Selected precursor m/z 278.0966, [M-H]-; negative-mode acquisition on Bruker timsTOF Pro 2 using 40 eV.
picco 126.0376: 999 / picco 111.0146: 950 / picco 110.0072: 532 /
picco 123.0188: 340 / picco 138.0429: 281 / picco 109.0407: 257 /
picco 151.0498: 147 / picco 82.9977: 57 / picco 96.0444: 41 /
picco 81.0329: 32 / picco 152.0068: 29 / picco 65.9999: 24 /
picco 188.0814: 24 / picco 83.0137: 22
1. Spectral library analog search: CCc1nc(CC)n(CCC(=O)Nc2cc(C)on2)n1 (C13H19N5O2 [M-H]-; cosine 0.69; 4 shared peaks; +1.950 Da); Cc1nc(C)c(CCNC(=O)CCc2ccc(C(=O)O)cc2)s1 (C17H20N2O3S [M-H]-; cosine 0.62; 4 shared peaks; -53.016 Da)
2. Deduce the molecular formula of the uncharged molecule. C13H17N3O2S
3. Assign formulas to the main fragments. 138.0429 C6H6N2O2-, 126.0376 C6H8NS-, 123.0188 C5H3N2O2-, 111.0146 C5H5NS-, 110.0072 C5H4NS-
4. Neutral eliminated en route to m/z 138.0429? C7H10NS
5. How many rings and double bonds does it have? 7
6. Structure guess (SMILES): c1(C(=O)NCc2nc(C(C)C)cs2)c(C)noc1C
